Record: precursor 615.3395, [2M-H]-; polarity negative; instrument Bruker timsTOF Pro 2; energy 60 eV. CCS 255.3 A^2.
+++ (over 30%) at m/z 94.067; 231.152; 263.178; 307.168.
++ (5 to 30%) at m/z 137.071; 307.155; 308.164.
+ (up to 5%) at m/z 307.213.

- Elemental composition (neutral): C16H24N2O4
- For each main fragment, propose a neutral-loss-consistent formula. 307.168 C16H23N2O4-, 263.178 C15H23N2O2-, 231.152 C14H19N2O-, 137.071 C7H9N2O-, 94.067 C6H8N-
- Elucidated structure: COC1CCCC(C(NC(=O)c2ccc(C)n2C)C(=O)O)C1
- What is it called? 2-[(1,5-dimethyl-1H-pyrrol-2-yl)formamido]-2-(3-methoxycyclohexyl)acetic acid
